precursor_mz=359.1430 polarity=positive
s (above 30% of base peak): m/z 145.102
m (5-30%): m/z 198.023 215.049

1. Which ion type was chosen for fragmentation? [M+H]+
2. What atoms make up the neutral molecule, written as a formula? C19H22N2O3S
3. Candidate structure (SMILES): c1(NS(C)(=O)=O)ccccc1C(=O)NC1CC(C)(C)c2ccccc21
4. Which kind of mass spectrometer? Bruker timsTOF Pro 2
5. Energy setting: 20 eV
6. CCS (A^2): 187.3
